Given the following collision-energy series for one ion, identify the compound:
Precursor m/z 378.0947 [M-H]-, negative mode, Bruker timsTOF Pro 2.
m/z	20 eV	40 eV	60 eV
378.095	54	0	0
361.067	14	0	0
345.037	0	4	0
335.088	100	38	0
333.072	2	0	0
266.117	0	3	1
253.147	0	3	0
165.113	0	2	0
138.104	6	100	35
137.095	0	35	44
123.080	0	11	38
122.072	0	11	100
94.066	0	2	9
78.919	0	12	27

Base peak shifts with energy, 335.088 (C15H20BrN4-) first, then 122.072 (C6H8N3-) at the top of the ramp.
{"fragments": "361.067 C16H18BrN4O-; 335.088 C15H20BrN4-; 138.104 C7H12N3-; 122.072 C6H8N3-; 78.919 Br-", "formula": "C16H22BrN5O", "smiles": "CN(Cc1n[nH]c(C(C)(C)C)n1)C(C(N)=O)c1cccc(Br)c1"}
